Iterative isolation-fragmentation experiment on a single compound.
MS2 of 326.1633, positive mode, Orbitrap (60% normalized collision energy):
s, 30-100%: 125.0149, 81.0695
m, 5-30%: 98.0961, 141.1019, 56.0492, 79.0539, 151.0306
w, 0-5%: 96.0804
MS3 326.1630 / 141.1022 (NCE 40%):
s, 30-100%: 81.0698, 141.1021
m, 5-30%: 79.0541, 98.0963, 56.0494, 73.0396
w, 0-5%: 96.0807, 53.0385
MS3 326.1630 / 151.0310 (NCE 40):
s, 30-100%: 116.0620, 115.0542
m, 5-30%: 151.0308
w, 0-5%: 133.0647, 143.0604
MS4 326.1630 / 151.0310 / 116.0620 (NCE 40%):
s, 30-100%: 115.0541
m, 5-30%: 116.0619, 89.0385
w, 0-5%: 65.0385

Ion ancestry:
C16H25ClN3O2+, minus C9H12ClNO gives C7H13N2O+
C16H25ClN3O2+, minus C7H17N3O2 gives C9H8Cl+, minus Cl gives C9H8+
Question: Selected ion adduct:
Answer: [M+H]+
Question: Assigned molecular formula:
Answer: C16H24ClN3O2
Question: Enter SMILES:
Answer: NC1CCCC1CNC(=O)NCC(CO)c1ccc(Cl)cc1
